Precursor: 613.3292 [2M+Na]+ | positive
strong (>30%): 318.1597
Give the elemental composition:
C15H22FN3O2
MS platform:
Bruker timsTOF Pro 2
CE:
40 eV
CCS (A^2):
243.1
